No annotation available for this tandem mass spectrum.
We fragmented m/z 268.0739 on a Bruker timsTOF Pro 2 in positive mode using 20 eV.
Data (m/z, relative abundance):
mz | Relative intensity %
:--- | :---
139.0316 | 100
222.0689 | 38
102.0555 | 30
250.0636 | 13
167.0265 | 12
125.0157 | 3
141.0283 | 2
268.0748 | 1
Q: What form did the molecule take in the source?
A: [M+H]+
Q: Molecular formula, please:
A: C13H14ClNO3
Q: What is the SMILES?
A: O=C(CCc1ccccc1Cl)NC1(C(=O)O)CC1
